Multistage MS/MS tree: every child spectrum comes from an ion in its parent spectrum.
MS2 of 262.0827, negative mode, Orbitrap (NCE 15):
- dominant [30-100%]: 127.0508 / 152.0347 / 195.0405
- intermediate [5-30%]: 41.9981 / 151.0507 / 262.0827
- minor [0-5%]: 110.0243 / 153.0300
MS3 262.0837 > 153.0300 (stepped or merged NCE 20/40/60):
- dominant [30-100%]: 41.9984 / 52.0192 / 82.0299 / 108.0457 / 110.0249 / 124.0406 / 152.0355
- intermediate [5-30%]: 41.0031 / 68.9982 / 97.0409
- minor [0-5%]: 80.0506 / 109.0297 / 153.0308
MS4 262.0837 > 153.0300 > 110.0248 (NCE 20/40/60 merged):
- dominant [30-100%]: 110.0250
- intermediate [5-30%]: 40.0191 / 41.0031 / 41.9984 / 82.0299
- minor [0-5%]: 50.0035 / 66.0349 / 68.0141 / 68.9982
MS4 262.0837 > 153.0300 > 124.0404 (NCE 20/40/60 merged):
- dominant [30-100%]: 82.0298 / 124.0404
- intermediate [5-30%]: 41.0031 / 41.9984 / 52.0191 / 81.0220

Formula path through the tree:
C12H12N3O4- -(C6H7NO)-> C6H5N2O3- -(CHNO)-> C5H4NO2-
Q: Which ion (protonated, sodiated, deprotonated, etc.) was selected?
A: [M-H]-
Q: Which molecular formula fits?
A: C12H13N3O4
Q: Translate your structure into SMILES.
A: O=C1CCC(NC(=O)c2conc2C2CC2)C(=O)N1
Q: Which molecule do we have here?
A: 3-cyclopropyl-N-(2,6-dioxopiperidin-3-yl)-1,2-oxazole-4-carboxamide
